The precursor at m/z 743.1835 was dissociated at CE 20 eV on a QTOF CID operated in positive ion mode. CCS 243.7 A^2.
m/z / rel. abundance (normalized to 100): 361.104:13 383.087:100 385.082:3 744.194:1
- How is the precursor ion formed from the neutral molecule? [2M+Na]+
- Mass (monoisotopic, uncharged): 360.0967
- Formula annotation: C12H19F3N2O5S
